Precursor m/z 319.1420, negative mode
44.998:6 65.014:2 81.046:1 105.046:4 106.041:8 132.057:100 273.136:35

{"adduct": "[M+HCOO]-", "neutral_mass": "274.1430", "formula": "C14H18N4O2", "fragments": "273.136 C14H17N4O2-, 132.057 C7H6N3-", "neutral_losses": "CH2O2 (formic acid from the adduct) to 273.136", "smiles": "CC1(NC(=O)Nc2ccn3ccnc3c2)CCCOC1", "instrument": "Orbitrap ID-X, MSn scans merged into one pseudo-MS2", "collision_energy": "stepped or merged NCE 15/20/40/60"}
